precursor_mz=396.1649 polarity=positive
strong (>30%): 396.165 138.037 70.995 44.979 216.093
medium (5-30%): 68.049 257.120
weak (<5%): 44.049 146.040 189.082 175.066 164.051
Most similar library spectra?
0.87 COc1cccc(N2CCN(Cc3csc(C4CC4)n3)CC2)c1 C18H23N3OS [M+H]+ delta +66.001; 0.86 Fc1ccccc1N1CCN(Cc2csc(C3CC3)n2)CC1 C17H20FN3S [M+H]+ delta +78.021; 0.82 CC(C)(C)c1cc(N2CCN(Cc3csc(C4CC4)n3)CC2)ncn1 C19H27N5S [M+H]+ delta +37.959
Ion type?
[M+H]+
Neutral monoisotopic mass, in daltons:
395.1580
What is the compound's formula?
C21H22FN5S
Structural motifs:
tertiary amine, benzene ring, piperazine, thiazole, pyrimidine, aryl fluoride
Annotation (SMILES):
Fc1c(-c2ccccc2)ncnc1N1CCN(Cc2csc(C3CC3)n2)CC1
Instrument:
Orbitrap ID-X, MSn scans merged into one pseudo-MS2
CE:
merged NCE 20/30/40/45/60
